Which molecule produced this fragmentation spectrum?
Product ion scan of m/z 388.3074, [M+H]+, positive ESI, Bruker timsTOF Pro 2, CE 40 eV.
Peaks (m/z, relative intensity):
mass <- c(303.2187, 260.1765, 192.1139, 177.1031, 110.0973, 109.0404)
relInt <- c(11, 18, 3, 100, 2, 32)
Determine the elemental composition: C22H37N5O. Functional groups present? amide, tertiary amine, piperidine, pyrazole. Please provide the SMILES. Cc1c(C(=O)NCC2(N3CCCCC3)CCN(C)CC2)cnn1C1CCCC1. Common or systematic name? 1-cyclopentyl-5-methyl-N-({1'-methyl-[1,4'-bipiperidin]-4'-yl}methyl)-1H-pyrazole-4-carboxamide.
